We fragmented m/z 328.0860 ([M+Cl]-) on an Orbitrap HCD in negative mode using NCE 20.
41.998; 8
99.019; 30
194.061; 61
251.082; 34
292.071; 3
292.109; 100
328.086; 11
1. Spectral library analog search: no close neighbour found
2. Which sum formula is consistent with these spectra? C14H16FN3O3
3. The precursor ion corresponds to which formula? C14H16ClFN3O3-
4. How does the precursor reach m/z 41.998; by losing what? C13H16ClFN2O2
5. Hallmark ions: 41.998 = cyanate
6. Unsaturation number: 8
7. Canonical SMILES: Cc1nocc1NC(=O)NCC(C)(O)c1ccc(F)cc1
